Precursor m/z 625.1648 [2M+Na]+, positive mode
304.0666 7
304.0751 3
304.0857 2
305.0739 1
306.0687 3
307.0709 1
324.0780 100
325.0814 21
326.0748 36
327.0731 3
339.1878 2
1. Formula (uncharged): C14H17ClFNO3
2. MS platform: Bruker timsTOF Pro 2
3. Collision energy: 40 eV
4. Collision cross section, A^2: 234.0
